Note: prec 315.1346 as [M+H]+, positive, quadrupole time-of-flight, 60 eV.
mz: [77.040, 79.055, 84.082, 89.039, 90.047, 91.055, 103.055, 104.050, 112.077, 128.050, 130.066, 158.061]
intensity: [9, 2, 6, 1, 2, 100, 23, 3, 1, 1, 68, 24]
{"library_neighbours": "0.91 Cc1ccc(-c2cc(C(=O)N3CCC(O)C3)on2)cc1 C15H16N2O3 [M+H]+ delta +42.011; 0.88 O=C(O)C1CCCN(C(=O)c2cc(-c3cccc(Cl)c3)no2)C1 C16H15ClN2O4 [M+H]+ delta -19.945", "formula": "C17H18N2O4", "fragments": "158.061 C10H8NO+, 130.066 C9H8N+, 91.055 C7H7+, 84.082 C5H10N+, 77.040 C6H5+", "rdbe": "10", "smiles": "Cc1ccc(-c2cc(C(=O)N3CCCC(C(=O)O)C3)on2)cc1"}
